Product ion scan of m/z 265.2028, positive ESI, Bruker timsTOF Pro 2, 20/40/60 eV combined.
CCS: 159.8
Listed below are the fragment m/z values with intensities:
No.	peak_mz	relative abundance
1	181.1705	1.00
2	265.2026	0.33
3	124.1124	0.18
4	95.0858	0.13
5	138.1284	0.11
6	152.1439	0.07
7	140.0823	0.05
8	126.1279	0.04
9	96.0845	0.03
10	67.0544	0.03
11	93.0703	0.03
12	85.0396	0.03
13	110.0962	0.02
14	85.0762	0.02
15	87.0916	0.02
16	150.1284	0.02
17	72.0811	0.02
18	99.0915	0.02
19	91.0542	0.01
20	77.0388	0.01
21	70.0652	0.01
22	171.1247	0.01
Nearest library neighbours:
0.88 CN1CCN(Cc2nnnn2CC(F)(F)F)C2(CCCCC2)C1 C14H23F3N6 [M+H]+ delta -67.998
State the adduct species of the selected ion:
[M+H]+
Possible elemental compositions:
C14H24N4O (+1.9 ppm), C11H25FN4O2 (-2.4 ppm), C12H29N2O2P (-4.3 ppm), C13H28O5 (+7.0 ppm), C7H21FN10 (+7.8 ppm); 6 CHNOPSFCl formulas within 10 ppm
Formula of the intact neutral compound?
C14H24N4O
What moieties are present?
tertiary amine, piperazine
Output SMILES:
Cc1nnc(CN2CCN(C)CC23CCCCC3)o1
